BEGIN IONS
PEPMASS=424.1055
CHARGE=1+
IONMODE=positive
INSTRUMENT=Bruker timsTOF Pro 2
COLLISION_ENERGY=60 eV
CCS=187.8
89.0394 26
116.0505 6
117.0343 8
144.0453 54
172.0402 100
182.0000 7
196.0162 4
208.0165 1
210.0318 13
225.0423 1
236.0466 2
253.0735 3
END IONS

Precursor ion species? [M+H]+. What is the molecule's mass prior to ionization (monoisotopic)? 423.0977. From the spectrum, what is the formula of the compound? C18H16F3N5O2S. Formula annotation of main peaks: 210.0318 C6H7F3N3S+; 196.0162 C5H5F3N3S+; 182.0000 C4H3F3N3S+. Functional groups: amide; benzene ring; pyridine; trifluoromethyl. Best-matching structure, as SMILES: c1[nH]c(=O)c2ccccc2c1C(=O)N1CCCN(c2nnc(C(F)(F)F)s2)CC1. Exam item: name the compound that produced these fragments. 4-{4-[5-(trifluoromethyl)-1,3,4-thiadiazol-2-yl]-1,4-diazepane-1-carbonyl}-1,2-dihydroisoquinolin-1-one.
